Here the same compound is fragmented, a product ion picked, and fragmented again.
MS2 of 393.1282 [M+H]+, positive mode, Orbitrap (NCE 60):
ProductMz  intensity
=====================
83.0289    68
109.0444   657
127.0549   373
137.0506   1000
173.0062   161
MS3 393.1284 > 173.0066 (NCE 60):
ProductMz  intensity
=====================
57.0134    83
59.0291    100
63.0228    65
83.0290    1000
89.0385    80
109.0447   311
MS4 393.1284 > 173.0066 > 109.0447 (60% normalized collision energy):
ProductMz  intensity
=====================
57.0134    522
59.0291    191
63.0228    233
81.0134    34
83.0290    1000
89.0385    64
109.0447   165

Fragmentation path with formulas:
C19H22FN2O4S+ -(C12H16N2O2)-> C7H6FO2S+ -(O2S)-> C7H6F+
1. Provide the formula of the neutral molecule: C19H21FN2O4S
2. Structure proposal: Cc1cc(S(=O)(=O)N2CC(Oc3cc(C)n(C4CC4)c(=O)c3)C2)ccc1F
